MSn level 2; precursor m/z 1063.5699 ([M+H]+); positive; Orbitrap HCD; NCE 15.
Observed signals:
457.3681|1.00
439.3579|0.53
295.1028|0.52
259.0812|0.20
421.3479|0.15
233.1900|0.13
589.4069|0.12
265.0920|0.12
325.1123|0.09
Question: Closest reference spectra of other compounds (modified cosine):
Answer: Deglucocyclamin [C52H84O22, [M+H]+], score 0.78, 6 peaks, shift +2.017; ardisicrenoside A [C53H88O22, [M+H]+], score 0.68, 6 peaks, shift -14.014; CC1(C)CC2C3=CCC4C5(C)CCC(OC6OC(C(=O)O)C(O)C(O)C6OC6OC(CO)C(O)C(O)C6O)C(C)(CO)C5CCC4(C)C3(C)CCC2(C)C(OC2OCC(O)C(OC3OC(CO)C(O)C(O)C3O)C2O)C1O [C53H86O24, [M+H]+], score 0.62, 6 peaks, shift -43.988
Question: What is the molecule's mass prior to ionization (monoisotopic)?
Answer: 1062.5611
Question: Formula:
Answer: C52H86O22
Question: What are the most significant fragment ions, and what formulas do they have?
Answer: 457.3681 C30H49O3+, 439.3579 C30H47O2+, 421.3479 C30H45O+, 295.1028 C11H19O9+, 259.0812 C11H15O7+
Question: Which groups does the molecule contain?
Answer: alcohol, glycoside
Question: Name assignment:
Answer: desglucoanagalloside B
Question: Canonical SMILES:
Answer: CC1(C)CCC23COC4(CCC5C6(C)CCC(OC7OCC(OC8OC(CO)C(O)C(O)C8OC8OCC(O)C(O)C8O)C(O)C7OC7OC(CO)C(O)C(O)C7O)C(C)(CO)C6CCC5(C)C4(C)CC2O)C3C1
